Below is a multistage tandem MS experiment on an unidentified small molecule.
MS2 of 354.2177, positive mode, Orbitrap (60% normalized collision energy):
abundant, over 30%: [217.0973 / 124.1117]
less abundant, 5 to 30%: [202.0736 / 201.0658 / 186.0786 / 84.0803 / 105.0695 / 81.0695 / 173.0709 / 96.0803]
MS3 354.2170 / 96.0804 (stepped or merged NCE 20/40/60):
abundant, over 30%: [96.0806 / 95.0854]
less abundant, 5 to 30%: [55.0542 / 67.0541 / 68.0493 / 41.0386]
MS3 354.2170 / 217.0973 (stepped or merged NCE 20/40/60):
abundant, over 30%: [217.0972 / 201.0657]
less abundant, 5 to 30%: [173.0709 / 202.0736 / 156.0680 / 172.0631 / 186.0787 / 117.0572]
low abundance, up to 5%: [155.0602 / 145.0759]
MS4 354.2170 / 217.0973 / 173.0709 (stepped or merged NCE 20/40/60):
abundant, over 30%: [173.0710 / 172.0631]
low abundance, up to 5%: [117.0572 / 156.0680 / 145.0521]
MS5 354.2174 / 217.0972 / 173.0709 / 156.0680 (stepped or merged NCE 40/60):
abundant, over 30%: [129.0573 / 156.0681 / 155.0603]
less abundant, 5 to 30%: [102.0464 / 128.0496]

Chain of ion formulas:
C21H28N3O2+, minus C15H18N2O2 gives C6H10N+
C21H28N3O2+, minus C9H15N gives C12H13N2O2+, minus C2H4O gives C10H9N2O+, minus HO gives C10H8N2+
Precursor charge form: [M+H]+
MolecularFormula: C21H27N3O2
Enter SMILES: COc1cc2nccc(N3CC(N4CC5CCCC5C4)C3)c2cc1OC
